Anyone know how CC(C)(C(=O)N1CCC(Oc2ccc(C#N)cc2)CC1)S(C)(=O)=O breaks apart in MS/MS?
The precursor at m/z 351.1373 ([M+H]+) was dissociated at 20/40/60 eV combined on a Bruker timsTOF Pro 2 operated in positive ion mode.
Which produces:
+++ > 30 %: 84.081, 178.054, 232.101, 243.150, 271.145, 272.151, 351.137
++ 5–30 %: 110.097, 166.054, 201.103
